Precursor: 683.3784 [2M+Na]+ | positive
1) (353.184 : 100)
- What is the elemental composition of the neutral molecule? C19H26N2O3
- What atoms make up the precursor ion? C38H52N4NaO6+
- What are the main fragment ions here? 353.184 C19H26N2NaO3+
- Instrument: Bruker timsTOF Pro 2
- Which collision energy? 40 eV
- CCS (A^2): 253.8
